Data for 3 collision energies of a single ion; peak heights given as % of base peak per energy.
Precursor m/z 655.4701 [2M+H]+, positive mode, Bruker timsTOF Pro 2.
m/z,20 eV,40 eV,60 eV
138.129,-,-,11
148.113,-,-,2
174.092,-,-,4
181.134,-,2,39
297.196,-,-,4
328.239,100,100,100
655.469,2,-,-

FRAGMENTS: 328.239 C20H30N3O+; 181.134 C10H17N2O+; 138.129 C9H16N+
FORMULA: C20H29N3O
SMILES: CN1C2CCCC1CC(NC(=O)N1CCc3ccccc3CC1)C2
